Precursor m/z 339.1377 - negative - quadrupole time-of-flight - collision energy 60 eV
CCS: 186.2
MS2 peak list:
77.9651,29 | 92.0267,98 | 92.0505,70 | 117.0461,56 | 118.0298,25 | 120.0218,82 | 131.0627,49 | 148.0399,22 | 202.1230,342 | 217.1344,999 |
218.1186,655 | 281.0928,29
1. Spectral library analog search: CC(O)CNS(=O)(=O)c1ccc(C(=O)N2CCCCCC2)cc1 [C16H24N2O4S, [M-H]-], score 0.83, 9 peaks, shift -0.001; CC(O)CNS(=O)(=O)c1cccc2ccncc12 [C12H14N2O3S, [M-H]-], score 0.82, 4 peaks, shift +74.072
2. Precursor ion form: [M-H]-
3. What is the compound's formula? C16H24N2O4S
4. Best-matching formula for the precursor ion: C16H23N2O4S-
5. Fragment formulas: 202.1230 C13H16NO-, 92.0505 C6H6N-, 92.0267 C6H4O-
6. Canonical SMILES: CC(CO)NS(=O)(=O)c1ccc(C(=O)N2CCC(C)(C)C2)cc1
